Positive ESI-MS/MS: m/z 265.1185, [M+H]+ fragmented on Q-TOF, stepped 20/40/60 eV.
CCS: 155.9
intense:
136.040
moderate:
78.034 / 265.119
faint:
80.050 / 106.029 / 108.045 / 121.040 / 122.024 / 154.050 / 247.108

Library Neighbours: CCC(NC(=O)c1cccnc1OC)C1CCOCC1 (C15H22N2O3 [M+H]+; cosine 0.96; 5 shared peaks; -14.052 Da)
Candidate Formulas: C13H16N2O4 (+0.8 ppm), C14H12N6 (-4.2 ppm), C7H17N6O3P (+4.7 ppm), C8H16F4N2O3 (+5.7 ppm), C12H21ClO4 (-6.1 ppm); 17 CHNOPSFCl formulas within 10 ppm
Formula: C13H16N2O4
Precursor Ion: C13H17N2O4+
Fragments: 136.040 C7H6NO2+, 108.045 C6H6NO+, 80.050 C5H6N+, 78.034 C5H4N+
Smiles: COc1ncccc1C(=O)NC1CCC(C(=O)O)C1
